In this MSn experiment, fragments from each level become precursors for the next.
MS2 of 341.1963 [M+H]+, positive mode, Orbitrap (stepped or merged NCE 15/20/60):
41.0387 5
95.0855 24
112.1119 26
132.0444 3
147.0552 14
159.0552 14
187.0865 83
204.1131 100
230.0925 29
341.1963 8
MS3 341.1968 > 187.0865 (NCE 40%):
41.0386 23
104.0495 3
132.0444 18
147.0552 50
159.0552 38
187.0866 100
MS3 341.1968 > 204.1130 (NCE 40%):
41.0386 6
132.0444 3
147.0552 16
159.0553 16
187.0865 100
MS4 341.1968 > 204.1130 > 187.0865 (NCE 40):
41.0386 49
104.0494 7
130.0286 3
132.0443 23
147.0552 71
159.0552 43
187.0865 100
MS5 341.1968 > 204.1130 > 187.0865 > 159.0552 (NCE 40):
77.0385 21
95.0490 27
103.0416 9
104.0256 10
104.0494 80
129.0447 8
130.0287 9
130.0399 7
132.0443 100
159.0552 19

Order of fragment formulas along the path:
C19H25N4O2+ -(C8H14N2O)-> C11H11N2O+
C19H25N4O2+ -(C8H11NO)-> C11H14N3O+ -(H3N)-> C11H11N2O+ -(C2H4)-> C9H7N2O+
formula	C19H24N4O2
smiles	C12CCC(C1)C(NC(=O)NC(C)Cn1ncc3ccccc3c1=O)C2
